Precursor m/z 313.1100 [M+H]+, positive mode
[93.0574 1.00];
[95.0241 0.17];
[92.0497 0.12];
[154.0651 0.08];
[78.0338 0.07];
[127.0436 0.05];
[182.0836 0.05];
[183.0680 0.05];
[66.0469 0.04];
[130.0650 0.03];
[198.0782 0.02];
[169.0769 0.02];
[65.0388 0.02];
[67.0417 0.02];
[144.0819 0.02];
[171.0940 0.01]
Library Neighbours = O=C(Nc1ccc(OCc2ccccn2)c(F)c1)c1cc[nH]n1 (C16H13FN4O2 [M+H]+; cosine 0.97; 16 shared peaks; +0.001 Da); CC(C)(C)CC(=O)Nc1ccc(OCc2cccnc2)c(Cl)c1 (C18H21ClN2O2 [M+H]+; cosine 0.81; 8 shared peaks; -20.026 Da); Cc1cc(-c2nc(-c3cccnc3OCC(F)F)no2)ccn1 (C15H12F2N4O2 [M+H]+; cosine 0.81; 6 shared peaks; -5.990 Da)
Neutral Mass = 312.1023
Candidate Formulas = C16H13FN4O2 (+1.5 ppm), C8H17FN6O4S (+3.6 ppm), C19H12N4O (+5.2 ppm); 50 CHNOPSFCl formulas within 10 ppm
Formula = C16H13FN4O2
Fragments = 182.0836 C12H10N2+; 154.0651 C11H8N+; 95.0241 C4H3N2O+; 92.0497 C6H6N+; 78.0338 C5H4N+
Rdbe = 12
Smiles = O=C(Nc1ccc(OCc2ccccn2)c(F)c1)c1cnc[nH]1
Instrument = Bruker timsTOF Pro 2
Collision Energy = 60 eV
Ccs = 177.3
